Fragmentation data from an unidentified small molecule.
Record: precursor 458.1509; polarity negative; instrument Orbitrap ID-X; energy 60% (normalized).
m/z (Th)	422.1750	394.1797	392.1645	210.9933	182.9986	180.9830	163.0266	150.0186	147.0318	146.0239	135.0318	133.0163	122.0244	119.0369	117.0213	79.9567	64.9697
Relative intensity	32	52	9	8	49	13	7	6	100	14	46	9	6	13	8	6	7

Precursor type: [M+Cl]-
Empirical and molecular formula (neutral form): C20H29N3O5S
Notes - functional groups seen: amide, lactam, sulfonamide, benzene ring, piperidine
Proposed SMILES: CCCN(CCC)C(=O)C1CCN(S(=O)(=O)c2ccc3c(c2)NC(=O)CO3)CC1
Proposed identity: 1-[(3-oxo-3,4-dihydro-2H-1,4-benzoxazin-6-yl)sulfonyl]-N,N-dipropylpiperidine-4-carboxamide
